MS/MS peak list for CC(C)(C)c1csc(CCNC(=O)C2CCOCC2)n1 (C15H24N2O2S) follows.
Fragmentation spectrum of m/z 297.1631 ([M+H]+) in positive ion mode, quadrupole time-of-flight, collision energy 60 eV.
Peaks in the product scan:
strong (>30%): 152.054 [C8H10NS+] 153.061 [C8H11NS+] 168.085 [C9H14NS+]
medium (5-30%): 138.038 [C7H8NS+] 112.022 [C5H6NS+] 156.085 [C8H14NS+]
weak (<5%): 170.081 125.030 [C6H7NS+] 154.050 141.061 [C7H11NS+] 140.052 [C7H10NS+]
CCS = 172.9
